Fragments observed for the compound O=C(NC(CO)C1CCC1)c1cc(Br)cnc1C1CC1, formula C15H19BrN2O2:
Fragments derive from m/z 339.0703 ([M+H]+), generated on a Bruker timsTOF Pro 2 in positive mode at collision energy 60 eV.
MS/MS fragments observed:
+++ above 30% of base peak: m/z 117.0576 [C8H7N+]
++ 5-30%: m/z 223.9707 [C9H7BrNO+], 222.9879 [C9H8BrN2+], 195.9757 [C8H7BrN+], 194.9686 [C8H6BrN+], 169.9607 [C6H5BrN+], 145.0526 [C9H7NO+], 144.0689 [C9H8N2+], 116.0496 [C8H6N+], 90.0465, 89.0391
+ below 5%: m/z 77.0386 [C6H5+]
